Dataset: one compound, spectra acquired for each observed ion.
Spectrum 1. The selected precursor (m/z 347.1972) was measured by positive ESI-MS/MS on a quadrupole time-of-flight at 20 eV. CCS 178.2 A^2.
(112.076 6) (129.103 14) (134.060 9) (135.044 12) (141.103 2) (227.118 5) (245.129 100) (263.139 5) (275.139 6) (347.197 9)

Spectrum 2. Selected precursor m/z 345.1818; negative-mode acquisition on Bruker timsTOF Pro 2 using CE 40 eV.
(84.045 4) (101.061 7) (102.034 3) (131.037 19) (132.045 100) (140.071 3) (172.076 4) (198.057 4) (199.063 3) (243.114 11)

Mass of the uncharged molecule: 346.1899 from 347.1972 as [M+H]+; 346.1891 from 345.1818 as [M-H]-.
Formula: C19H26N2O4
Fragments: from the [M-H]- precursor, 243.114 C14H15N2O2-; 132.045 C8H6NO-; 131.037 C8H5NO-; 101.061 C5H9O2-; 84.045 C4H6NO-
Smiles: CC1NC(=O)CCC1NC(=O)c1ccccc1COC1CCOCC1
Name: N-(2-methyl-6-oxopiperidin-3-yl)-2-[(oxan-4-yloxy)methyl]benzamide
